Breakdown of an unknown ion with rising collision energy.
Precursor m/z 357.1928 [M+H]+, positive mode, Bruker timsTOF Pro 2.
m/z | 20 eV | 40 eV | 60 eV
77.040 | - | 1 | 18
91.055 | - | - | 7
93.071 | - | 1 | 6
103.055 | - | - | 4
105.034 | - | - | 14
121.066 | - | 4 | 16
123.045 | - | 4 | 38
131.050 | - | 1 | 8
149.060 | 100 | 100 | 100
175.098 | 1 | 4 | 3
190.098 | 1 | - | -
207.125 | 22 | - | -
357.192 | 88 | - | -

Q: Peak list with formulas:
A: 207.125 C10H15N4O+; 149.060 C9H9O2+; 123.045 C7H7O2+; 121.066 C8H9O+; 105.034 C7H5O+; 77.040 C6H5+
Q: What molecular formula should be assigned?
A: C19H24N4O3
Q: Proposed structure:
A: C(c1ccc2c(c1)OCCO2)N1CC(OC)CC1c1nc(C2CC2)n[nH]1
